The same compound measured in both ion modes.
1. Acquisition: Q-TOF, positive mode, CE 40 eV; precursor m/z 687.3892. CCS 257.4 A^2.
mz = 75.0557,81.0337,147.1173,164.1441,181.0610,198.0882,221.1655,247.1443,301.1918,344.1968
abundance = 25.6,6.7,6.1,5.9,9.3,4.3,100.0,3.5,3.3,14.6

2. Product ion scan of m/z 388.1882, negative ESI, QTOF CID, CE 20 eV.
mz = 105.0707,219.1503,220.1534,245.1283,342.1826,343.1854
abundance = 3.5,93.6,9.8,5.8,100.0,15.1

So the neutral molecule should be 343.1910 from 687.3892 as [2M+H]+; 343.1900 from 388.1882 as [M+HCOO]-.
Q: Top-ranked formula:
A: C19H25N3O3
Q: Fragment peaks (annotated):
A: from the [2M+H]+ precursor, 344.1968 C19H26N3O3+, 221.1655 C13H21N2O+, 181.0610 C8H9N2O3+, 81.0337 C5H5O+, 75.0557 C2H7N2O+
Q: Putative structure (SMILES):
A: N(CC(=O)NC(C)(C)Cc1ccccc1C)C(=O)NCc1ccco1
